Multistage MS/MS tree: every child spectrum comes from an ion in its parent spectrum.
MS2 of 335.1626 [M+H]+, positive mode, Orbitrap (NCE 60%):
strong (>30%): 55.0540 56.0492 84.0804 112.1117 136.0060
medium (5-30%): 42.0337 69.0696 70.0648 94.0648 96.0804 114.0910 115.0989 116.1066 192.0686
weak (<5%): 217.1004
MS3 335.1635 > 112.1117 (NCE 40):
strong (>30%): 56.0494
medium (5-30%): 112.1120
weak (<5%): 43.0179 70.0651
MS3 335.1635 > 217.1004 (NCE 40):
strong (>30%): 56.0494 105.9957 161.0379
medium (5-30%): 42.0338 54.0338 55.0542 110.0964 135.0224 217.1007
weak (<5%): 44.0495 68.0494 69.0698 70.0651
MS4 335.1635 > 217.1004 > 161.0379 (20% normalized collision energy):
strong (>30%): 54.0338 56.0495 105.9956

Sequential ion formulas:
C14H27N2O5S+ -(C7H13NO5S)-> C7H14N+
C14H27N2O5S+ -(C5H10O3)-> C9H17N2O2S+ -(C4H8)-> C5H9N2O2S+
FORMULA: C14H26N2O5S
SMILES: CC1(C)CCN(S(=O)(=O)N2CCOC(C)(C)C2)C(C(=O)O)C1
